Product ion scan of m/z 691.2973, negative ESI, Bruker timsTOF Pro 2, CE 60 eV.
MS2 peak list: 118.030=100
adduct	[2M-H]-
formula	C18H22N2O5
rdbe	9
groups	carboxylic acid; amide; nitrile; benzene ring
smiles	CC(Oc1ccccc1C#N)C(=O)N(CCC(=O)O)CC1CCCO1
